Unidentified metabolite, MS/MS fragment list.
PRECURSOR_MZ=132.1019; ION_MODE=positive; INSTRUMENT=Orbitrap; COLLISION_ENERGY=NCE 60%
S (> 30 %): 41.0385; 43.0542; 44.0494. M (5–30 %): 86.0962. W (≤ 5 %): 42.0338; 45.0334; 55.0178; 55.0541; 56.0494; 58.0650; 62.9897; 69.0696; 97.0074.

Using [M+H]+, the arithmetic 132.1019 - 1.0073 gives 131.0946 Da for M.
No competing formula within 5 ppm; C6H13NO2 fits at 0.0 ppm with RDBE 1.
Explained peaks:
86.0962 C5H12N+, loss of formic acid (or H2O + CO) (CH2O2); leucine/isoleucine immonium
44.0494 C2H6N+, loss of C4H8O2
43.0542 C3H7+, loss of C3H7NO2
41.0385 C3H5+, loss of C3H9NO2
The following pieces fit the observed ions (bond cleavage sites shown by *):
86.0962 *C(N)CC(C)C
The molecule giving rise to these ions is CC(C)CC(N)C(=O)O (C6H13NO2).
Q: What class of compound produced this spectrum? Organic acids and derivatives > Carboxylic acids and derivatives > Amino acids, peptides, and analogues
Detected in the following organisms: Caenorhabditis elegans, Homo sapiens, Saccharomyces cerevisiae and others
